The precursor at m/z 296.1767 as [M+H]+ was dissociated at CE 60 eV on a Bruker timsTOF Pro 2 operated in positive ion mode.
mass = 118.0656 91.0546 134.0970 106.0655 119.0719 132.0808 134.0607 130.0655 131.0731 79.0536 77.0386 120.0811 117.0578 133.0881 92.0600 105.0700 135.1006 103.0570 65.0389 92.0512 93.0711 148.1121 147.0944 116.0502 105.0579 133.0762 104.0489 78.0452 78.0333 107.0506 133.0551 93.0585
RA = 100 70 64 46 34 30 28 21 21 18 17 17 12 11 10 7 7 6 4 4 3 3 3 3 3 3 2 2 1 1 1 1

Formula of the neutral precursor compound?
C18H21N3O
Please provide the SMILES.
CN1CCN(Cc2cccc(C(N)=O)c2)Cc2ccccc21
